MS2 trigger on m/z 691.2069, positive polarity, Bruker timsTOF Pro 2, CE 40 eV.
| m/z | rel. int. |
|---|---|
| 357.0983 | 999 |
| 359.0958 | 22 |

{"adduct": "[2M+Na]+", "formula": "C17H19ClN2O3"}
